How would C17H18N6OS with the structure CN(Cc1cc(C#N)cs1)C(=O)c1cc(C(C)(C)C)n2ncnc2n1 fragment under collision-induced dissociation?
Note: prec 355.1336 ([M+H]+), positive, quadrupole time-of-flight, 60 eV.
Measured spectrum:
# MAJOR (30-100%)
120.060,121.052 [C5H5N4+],122.007 [C6H4NS+],134.072,147.068,151.033 [C7H7N2S+],161.083 [C8H9N4+],162.091,176.106
# MODERATE (5-30%)
70.040,108.078,109.064,119.036 [C5H3N4+],119.061,120.044,175.099 [C9H11N4+]
